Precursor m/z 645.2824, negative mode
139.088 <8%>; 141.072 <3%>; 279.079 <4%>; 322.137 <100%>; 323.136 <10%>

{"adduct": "[2M-H]-", "formula": "C16H19F2N3O2", "fragments": "322.137 C16H18F2N3O2-, 139.088 C7H11N2O-", "smiles": "c1c(F)cc(CCNC(=O)Nc2c(C)noc2C(C)C)cc1F", "instrument": "Bruker timsTOF Pro 2", "collision_energy": "stepped 20/40/60 eV", "ccs": "248.1"}
